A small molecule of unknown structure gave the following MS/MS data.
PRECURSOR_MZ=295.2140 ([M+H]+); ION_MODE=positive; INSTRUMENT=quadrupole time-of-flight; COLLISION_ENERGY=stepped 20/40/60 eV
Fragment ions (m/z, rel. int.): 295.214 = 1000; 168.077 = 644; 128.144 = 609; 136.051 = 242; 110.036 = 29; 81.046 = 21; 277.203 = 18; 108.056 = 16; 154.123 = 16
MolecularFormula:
C15H26N4O2
Report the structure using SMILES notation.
COCCn1ccc(NC(=O)N2CCC(C(C)C)CC2)n1
